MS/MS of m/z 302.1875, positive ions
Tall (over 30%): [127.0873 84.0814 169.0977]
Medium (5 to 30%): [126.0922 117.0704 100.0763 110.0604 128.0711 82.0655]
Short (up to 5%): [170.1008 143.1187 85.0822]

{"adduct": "[M+H]+", "candidate_formulas": "C10H23N9S (+1.7 ppm), C17H23N3O2 (+4.0 ppm), C12H23F4N3O (+8.3 ppm); 17 CHNOPSFCl formulas within 10 ppm", "formula": "C17H23N3O2", "smiles": "CC(=O)NC1CCCN(C(=O)NC2CC2c2ccccc2)C1", "instrument": "Bruker timsTOF Pro 2", "collision_energy": "40 eV"}
